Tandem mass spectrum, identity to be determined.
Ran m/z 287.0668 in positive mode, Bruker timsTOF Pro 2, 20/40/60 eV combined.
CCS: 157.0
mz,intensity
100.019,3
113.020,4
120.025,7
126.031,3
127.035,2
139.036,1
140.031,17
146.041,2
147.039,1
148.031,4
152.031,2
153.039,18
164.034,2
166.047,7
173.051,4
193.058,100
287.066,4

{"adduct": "[M+H]+", "formula": "C12H12F2N2O2S", "smiles": "CCS(=O)(=O)Cc1ccn(-c2c(F)cccc2F)n1"}
